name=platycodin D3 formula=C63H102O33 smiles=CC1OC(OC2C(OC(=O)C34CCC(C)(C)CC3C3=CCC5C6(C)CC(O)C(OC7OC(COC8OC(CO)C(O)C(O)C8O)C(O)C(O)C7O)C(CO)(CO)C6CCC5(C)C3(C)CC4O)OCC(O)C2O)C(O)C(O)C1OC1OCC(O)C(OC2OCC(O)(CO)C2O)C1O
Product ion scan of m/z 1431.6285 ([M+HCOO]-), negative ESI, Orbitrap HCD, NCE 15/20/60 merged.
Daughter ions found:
71.0132: 74%,
85.0289: 100%,
101.0240: 61%,
113.0236: 89%
